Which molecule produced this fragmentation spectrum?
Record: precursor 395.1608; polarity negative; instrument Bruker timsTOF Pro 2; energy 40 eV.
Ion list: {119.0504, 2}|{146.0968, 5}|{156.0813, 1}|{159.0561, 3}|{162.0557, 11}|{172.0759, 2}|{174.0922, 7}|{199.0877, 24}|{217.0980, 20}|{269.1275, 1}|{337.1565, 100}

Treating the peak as [M-H]- leaves a neutral of 395.1608 + 1.0073 = 396.1681 Da.
Exam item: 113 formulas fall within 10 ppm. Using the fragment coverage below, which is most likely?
C17H25ClN6O3 +1.0 ppm, 100%
C22H24N2O5 -1.1 ppm, 100%
C16H25N6O4P +1.5 ppm, 100%
C15H21FN8O4 +2.8 ppm, 100%
Equal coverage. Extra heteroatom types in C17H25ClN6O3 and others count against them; C22H24N2O5 stands (-1.1 ppm, RDBE 12).
Main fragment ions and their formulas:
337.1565 C20H21N2O3-, loss of C2H2O2
217.0980 C12H13N2O2-, loss of C10H10O3
199.0877 C12H11N2O-, loss of C10H12O4
174.0922 C11H12NO-, loss of C11H11NO4
162.0557 C9H8NO2-, loss of C13H15NO3
Bond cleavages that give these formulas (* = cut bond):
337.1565 *Oc1ccc(CCNC(=O)c2cc(C)ccc2N2CCCC2=O)cc1
217.0980 *NC(=O)c1cc(C)ccc1N1CCCC1=O
174.0922 *c1cc(C)ccc1N1CCCC1=O
162.0557 *Oc1ccc(CCNC(*)=O)cc1
The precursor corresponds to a C22H24N2O5 species with structure Cc1ccc(N2CCCC2=O)c(C(=O)NCCc2ccc(OCC(=O)O)cc2)c1.
